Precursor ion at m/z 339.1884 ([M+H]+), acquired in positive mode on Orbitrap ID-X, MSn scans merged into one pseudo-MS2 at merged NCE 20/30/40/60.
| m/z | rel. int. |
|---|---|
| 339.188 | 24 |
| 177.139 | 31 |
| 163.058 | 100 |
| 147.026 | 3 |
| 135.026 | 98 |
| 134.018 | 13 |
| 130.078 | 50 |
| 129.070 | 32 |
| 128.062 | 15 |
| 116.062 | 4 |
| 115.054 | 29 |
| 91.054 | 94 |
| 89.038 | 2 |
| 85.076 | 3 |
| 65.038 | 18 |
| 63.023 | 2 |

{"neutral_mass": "338.1817", "formula": "C21H26N2S", "rdbe": "10", "smiles": "c1ccc(CN2CCN(C3CCCSc4ccccc43)CC2)cc1"}
